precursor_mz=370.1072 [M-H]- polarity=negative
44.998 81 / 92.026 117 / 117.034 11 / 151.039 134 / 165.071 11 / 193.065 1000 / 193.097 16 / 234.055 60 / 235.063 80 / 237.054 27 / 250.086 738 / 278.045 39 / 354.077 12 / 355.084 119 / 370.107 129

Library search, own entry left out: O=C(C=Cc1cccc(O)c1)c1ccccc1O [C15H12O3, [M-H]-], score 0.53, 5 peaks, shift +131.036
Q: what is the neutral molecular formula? C23H17NO4
Peak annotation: 355.084 C22H13NO4-, 250.086 C16H12NO2-, 193.065 C14H9O-
Neutral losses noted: CH3 (a methyl radical) to 355.084
How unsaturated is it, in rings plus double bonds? 16
To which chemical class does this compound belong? Phenylpropanoids and polyketides > Isoflavonoids
What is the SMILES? COc1cccc(C(=O)Nc2oc3ccccc3c(=O)c2-c2ccccc2)c1
Identified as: 3-methoxy-N-(4-oxo-3-phenyl-4H-chromen-2-yl)benzamide
Which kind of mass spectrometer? Orbitrap ID-X
Energy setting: 45% (normalized)
